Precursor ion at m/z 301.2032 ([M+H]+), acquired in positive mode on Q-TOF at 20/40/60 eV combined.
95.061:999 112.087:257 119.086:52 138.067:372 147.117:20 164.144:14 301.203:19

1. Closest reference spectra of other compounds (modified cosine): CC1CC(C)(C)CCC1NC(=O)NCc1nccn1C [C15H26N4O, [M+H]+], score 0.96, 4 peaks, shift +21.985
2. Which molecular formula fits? C17H24N4O
3. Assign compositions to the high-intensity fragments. 138.067 C6H8N3O+; 119.086 C9H11+; 112.087 C5H10N3+; 95.061 C5H7N2+
4. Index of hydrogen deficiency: 8
5. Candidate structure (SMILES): Cc1cc(C)cc(CC(C)NC(=O)NCc2nccn2C)c1
